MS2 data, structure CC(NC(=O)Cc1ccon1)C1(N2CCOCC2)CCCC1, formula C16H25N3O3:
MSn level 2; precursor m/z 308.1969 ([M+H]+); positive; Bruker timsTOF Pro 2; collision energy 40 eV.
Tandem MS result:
BEGIN PEAKS
67.055 ... 6 [C5H7+];
70.066 ... 3 [C4H8N+];
82.030 ... 15 [C4H4NO+];
88.076 ... 40 [C4H10NO+];
93.071 ... 6 [C7H9+];
95.086 ... 100 [C7H11+];
110.024 ... 76 [C5H4NO2+];
112.113 ... 20 [C7H14N+];
127.051 ... 23 [C5H7N2O2+]
END PEAKS
CCS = 167.9
